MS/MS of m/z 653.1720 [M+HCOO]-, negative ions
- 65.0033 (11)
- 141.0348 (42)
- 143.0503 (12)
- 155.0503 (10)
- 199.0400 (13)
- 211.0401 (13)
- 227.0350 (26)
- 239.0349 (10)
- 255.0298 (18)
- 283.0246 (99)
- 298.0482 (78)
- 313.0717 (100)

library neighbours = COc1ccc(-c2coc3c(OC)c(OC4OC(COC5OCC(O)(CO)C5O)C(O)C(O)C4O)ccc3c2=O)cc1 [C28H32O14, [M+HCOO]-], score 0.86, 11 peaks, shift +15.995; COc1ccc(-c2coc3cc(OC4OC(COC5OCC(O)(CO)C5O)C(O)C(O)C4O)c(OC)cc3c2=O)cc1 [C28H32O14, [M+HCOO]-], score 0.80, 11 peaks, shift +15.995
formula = C28H32O15
class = Phenylpropanoids and polyketides / Isoflavonoids
np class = Shikimates and Phenylpropanoids; Isoflavonoids; Isoflavones
smiles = OC1C(Oc2cc3occ(-c4ccc(OC)cc4)c(=O)c3c(O)c2OC)OC(COC2OCC(O)C(O)C2O)C(O)C1O
name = Kakkalide
reported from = Pueraria montana
instrument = Orbitrap ID-X, MSn scans merged into one pseudo-MS2
collision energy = NCE 15/20/40/60 merged
